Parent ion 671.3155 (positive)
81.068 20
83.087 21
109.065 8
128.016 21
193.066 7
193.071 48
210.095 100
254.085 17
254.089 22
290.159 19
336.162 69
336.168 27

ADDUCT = [2M+H]+
FORMULA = C18H25NO3S
SMILES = O=C(NC1CCC(C(=O)O)CC1)c1csc(C2CCCCC2)c1
INSTRUMENT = Bruker timsTOF Pro 2
COLLISION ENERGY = 60 eV
CCS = 280.0
